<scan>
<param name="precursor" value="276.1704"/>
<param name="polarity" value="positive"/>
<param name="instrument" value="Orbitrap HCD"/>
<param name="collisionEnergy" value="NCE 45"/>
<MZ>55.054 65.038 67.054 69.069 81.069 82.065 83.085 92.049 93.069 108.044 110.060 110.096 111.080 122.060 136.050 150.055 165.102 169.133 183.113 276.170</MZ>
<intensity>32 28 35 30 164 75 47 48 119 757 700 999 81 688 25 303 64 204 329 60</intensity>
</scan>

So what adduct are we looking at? [M+H]+. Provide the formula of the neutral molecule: C15H21N3O2. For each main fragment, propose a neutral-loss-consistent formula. 110.096 C7H12N+, 110.060 C6H8NO+, 108.044 C6H6NO+. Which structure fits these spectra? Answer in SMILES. C(OCC(=O)NC12CCCC1NCC2)c1ccccn1.
